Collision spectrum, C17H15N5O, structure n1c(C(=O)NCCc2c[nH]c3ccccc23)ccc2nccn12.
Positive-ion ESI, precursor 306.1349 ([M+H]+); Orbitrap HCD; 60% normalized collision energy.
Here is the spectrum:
115.054: I = 3 C9H7+ | 117.069: I = 17 | 120.055: I = 25 C6H6N3+ | 132.080: I = 3 C9H10N+
143.073: I = 12 C10H9N+ | 144.080: I = 100 C10H10N+ | 145.064: I = 3 | 155.060: I = 4
